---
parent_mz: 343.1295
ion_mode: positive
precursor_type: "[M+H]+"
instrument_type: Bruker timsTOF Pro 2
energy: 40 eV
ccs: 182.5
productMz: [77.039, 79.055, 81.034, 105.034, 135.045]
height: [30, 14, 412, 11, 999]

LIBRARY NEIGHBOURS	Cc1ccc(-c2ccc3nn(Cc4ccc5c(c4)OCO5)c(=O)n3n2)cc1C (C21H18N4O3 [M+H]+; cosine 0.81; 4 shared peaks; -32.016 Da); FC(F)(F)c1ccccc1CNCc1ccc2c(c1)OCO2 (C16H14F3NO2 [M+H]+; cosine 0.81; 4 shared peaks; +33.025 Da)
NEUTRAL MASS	342.1216
CANDIDATE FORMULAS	C11H18N8O3S (-0.1 ppm), C18H24ClFOS (+0.5 ppm), C18H18N2O5 (+1.9 ppm), C13H19ClN6O3 (+4.4 ppm), C19H19FN2OS (+5.9 ppm); 76 CHNOPSFCl formulas within 10 ppm
FORMULA	C18H18N2O5
FRAGMENTS	135.045 C8H7O2+, 81.034 C5H5O+, 77.039 C6H5+
DIAGNOSTIC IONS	135.045 = methylenedioxybenzyl or methoxybenzoyl; 77.039 = phenyl
SMILES	O=C(NCc1ccc2c(c1)OCO2)C1CC(=O)N(Cc2ccco2)C1
